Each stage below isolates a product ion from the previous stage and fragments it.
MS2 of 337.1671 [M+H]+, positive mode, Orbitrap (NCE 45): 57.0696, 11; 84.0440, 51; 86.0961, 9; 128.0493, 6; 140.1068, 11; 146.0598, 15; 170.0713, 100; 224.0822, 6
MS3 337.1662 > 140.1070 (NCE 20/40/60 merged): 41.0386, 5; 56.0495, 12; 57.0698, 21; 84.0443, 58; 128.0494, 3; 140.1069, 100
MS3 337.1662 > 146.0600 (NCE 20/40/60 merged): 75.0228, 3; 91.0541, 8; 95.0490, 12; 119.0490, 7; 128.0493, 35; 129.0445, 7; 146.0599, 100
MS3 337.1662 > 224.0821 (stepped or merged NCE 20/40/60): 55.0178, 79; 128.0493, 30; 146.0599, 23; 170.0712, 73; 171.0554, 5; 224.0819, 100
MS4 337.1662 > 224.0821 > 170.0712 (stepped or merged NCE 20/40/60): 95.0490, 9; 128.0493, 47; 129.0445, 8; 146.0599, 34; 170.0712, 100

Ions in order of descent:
C19H21N4O2+ -(C11H7N3O)-> C8H14NO+
C19H21N4O2+ -(C6H11NO)-> C13H10N3O+ -(C3H2O)-> C10H8N3+
Formula: C19H20N4O2
Smiles: CC(C)CN1CC(c2nc(-c3nccc4ccccc34)no2)CC1=O
